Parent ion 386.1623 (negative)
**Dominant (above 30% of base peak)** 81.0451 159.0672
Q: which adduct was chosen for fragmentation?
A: [M+HCOO]-
Q: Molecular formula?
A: C21H19N5
Q: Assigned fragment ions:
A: 159.0672 C8H7N4-, 81.0451 C4H5N2-
Q: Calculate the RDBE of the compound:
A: 15
Q: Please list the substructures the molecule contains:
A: benzene ring; imidazole; pyrimidine
Q: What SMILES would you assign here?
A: c1nc(NC(c2ccccc2)c2ccccc2)cc(-n2ccnc2C)n1
Q: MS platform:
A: Orbitrap ID-X
Q: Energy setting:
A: NCE 60
